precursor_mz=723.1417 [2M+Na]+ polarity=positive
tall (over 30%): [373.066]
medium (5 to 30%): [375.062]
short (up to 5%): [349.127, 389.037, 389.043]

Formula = C16H18N2O3S2
Instrument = Bruker timsTOF Pro 2
Collision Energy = 20 eV
Ccs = 252.3
